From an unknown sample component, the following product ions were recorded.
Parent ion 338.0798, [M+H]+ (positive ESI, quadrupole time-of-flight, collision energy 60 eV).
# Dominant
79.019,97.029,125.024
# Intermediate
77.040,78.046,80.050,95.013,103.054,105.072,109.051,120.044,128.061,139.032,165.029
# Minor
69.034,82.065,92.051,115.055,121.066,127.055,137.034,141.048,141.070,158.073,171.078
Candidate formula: C16H16ClNO5
Structure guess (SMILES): c1c(OCC(=O)NCc2ccc(C(=O)O)o2)cc(C)c(Cl)c1C
